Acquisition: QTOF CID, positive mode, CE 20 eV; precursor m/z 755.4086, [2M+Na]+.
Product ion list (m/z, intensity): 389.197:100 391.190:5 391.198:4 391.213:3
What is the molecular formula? C18H30N4O2S.
